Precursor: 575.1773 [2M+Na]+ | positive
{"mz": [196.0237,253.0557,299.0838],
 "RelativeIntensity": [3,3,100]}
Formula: C14H16N2O2S
Parent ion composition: C28H32N4NaO4S2+
Instrument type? Bruker timsTOF Pro 2
Which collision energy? 60 eV
CCS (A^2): 229.8
